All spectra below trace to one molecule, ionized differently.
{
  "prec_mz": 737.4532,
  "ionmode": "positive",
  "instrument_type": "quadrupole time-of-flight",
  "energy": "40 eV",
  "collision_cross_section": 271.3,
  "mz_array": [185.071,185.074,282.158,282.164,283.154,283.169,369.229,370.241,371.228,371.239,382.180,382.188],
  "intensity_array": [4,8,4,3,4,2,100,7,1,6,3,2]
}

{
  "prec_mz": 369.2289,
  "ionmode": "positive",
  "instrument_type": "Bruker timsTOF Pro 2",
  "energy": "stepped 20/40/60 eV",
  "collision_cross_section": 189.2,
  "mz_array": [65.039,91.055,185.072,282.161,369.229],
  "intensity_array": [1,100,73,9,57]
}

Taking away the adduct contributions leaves 368.2230 from 737.4532 as [2M+H]+; 368.2216 from 369.2289 as [M+H]+.
FORMULA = C21H28N4O2
FRAGMENTS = from the [M+H]+ precursor, 282.161 C17H20N3O+; 185.072 C11H9N2O+; 91.055 C7H7+
SMILES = O=C(c1cnn(Cc2ccccc2)c1)N1CCC(CN2CCOCC2)CC1
